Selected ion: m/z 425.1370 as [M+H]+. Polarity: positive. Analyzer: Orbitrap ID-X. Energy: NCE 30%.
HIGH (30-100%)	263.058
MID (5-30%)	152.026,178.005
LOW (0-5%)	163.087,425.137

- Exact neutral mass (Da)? 424.1302
- So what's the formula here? C22H21ClN4O3
- Major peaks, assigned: 263.058 C13H12ClN2O2+; 178.005 C9H5ClNO+; 152.026 C8H7ClN+
- Proposed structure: Cc1nn(CCNC(=O)c2c(-c3ccccc3Cl)noc2C)c(C)c1-c1ccco1
